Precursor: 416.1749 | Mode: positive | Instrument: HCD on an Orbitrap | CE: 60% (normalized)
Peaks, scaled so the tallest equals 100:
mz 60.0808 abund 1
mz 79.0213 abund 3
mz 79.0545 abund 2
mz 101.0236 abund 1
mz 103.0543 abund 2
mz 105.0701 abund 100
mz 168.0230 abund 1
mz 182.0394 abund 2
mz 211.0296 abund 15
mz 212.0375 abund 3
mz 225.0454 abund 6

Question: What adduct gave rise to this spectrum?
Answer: [M+H]+
Question: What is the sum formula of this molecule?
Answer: C20H25N5O3S
Question: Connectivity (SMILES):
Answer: CCCNC(=O)CSc1nc2c(c(=O)n(Cc3ccc(C)cc3)c(=O)n2C)n1C
